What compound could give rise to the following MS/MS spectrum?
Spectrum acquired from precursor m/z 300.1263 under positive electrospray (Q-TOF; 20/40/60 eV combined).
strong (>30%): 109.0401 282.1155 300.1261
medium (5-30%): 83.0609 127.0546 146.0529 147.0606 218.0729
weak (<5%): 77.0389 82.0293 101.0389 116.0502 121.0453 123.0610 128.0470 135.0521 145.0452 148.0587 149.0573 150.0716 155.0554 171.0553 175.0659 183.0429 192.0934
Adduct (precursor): [M+H]+. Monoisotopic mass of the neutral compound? 299.1182. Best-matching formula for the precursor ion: C15H15FN5O+. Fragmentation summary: 282.1155 C15H13FN5+, 218.0729 C11H9FN3O+, 109.0401 C5H5N2O+, 83.0609 C4H7N2+. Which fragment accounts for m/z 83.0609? C4H7N2+. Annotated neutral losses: H2O (water) to 282.1155. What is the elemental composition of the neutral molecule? C15H14FN5O. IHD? 11. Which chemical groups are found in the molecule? amide, benzene ring, pyrazole, aryl fluoride. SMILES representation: Cc1ccc(F)c(-c2cc(NC(=O)c3cnn(C)c3)[nH]n2)c1.
